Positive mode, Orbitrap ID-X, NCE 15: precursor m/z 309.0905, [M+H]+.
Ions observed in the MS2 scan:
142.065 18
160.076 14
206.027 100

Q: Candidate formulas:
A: C14H16N2O4S (+0.5 ppm), C14H13F5O2 (-1.1 ppm), C15H9FN6O (+3.4 ppm); 36 CHNOPSFCl formulas within 5 ppm
Q: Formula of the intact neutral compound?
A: C14H16N2O4S
Q: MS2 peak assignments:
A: 206.027 C10H8NO2S+, 142.065 C10H8N+
Q: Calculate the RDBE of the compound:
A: 8
Q: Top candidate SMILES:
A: CC(C(=O)O)N(C)S(=O)(=O)Cc1cccc2cccnc12
